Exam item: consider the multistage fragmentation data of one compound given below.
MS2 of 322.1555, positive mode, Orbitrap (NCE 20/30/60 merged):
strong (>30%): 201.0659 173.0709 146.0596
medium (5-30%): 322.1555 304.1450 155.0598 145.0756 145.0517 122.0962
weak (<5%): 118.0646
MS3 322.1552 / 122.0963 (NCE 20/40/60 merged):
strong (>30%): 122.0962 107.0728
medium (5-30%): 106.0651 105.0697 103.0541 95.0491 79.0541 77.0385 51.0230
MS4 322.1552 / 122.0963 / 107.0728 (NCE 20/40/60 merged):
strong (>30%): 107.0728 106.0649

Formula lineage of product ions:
C19H20N3O2+, minus C11H8N2O2 gives C8H12N+, minus CH3 gives C7H9N+
Adduct: [M+H]+
Formula: C19H19N3O2
Smiles: Cc1ccc(NC(=O)Cc2nn(C)c(=O)c3ccccc23)c(C)c1
